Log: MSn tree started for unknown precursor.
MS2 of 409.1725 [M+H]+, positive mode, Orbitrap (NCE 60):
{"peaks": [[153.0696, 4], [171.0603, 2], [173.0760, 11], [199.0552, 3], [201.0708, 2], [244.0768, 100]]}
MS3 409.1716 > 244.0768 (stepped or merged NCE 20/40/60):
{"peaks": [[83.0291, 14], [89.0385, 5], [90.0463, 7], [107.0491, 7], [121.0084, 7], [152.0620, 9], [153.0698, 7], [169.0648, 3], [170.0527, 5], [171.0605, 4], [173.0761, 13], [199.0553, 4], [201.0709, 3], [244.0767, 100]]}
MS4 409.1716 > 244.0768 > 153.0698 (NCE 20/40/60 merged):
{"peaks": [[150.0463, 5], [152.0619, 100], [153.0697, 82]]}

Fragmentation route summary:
C24H23F2N2O2+ -(C10H12FN)-> C14H11FNO2+
Question: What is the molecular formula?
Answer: C24H22F2N2O2
Question: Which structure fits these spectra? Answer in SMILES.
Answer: NC(=O)c1ccc(Oc2ccc(CN3CCCC3c3cccc(F)c3)cc2)c(F)c1
